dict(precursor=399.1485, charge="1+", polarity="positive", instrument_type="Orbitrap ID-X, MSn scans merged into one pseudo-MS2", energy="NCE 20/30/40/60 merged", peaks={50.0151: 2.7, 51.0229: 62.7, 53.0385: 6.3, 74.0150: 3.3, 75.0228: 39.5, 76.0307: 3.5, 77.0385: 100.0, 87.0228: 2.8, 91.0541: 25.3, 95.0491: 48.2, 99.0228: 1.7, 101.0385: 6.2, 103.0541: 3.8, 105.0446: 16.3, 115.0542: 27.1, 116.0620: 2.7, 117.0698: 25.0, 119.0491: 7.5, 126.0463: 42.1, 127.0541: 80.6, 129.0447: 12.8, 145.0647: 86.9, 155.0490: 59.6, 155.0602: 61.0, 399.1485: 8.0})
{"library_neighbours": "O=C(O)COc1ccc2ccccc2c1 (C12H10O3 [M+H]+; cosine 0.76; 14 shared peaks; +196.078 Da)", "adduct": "[M+H]+", "formula": "C20H22N4O3S", "fragments": "127.0541 C10H7+; 77.0385 C6H5+; 51.0229 C4H3+", "diagnostic_ions": "77.0385 = phenyl", "smiles": "Cn1cnc(S(=O)(=O)N2CCCN(C(=O)c3cccc4ccccc34)CC2)c1"}
